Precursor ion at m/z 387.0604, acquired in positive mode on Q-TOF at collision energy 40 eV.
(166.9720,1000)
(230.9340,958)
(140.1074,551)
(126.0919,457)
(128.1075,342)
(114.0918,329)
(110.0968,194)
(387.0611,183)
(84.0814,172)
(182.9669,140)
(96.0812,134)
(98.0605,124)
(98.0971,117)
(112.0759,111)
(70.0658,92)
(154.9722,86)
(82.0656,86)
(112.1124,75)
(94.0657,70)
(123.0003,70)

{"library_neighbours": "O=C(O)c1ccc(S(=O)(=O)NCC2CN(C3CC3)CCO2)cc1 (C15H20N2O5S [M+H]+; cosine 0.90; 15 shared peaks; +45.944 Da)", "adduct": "[M+H]+", "candidate_formulas": "C16H19ClN2O3S2 (+1.5 ppm), C20H16FO3PS (-2.7 ppm), C10H19Cl2F3N4O2S (-6.9 ppm), C11H8F6N6O3 (-8.0 ppm); 226 CHNOPSFCl formulas within 10 ppm", "formula": "C16H19ClN2O3S2", "smiles": "O=S(=O)(NCC1CN(C2CC2)CCO1)c1cc2cc(Cl)ccc2s1"}
